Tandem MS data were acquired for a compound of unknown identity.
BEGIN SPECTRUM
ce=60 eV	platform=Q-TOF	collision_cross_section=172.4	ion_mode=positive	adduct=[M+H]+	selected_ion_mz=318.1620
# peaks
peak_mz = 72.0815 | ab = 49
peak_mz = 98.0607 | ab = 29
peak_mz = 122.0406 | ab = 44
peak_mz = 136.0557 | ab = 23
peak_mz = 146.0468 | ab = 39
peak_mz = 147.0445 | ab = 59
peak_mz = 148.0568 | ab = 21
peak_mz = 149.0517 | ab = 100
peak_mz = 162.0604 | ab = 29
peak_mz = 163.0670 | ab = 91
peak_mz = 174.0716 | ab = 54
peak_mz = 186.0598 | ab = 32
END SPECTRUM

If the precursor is [M+H]+, then M = 318.1620 - 1.0073 = 317.1547 Da.
Only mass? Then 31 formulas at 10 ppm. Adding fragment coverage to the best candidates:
C17H20FN3O2 +2.4 ppm, 100%
C10H17F2N9O +7.3 ppm, 93%
C12H23N5O3S +8.1 ppm, 83%
C12H18F3N7 -9.0 ppm, 78%
C15H28NO2PS -9.8 ppm, 83%
best_formula=C17H20FN3O2 ppm_error=+2.4 rdbe=9
Fragment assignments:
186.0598 C11H7FN2+, loss of C6H14NO2
174.0716 C11H9FN+, loss of C6H12N2O2
163.0670 C9H8FN2+, loss of C8H13NO2
162.0604 C9H7FN2+, loss of C8H14NO2
149.0517 C8H6FN2+, loss of C9H15NO2
122.0406 C7H5FN+, loss of C10H16N2O2
72.0815 C4H10N+, loss of C13H11FN2O2
Identity: 5-fluoro-2-[3-hydroxy-3-(pyrrolidine-1-carbonyl)piperidin-1-yl]benzonitrile, C17H20FN3O2, structure N#Cc1cc(F)ccc1N1CCCC(O)(C(=O)N2CCCC2)C1.
